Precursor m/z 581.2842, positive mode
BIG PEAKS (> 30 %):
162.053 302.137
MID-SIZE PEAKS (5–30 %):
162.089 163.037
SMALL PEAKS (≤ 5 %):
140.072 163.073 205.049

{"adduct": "[2M+Na]+", "formula": "C15H21NO4", "fragments": "302.137 C15H21NNaO4+; 163.073 C8H12NaO2+; 163.037 C7H8NaO3+; 162.089 C8H13NNaO+; 162.053 C7H9NNaO2+", "smiles": "CCc1ccc(C(=O)NC2(CC(=O)O)CCCCC2)o1", "instrument": "Bruker timsTOF Pro 2", "collision_energy": "60 eV", "ccs": "245.8"}
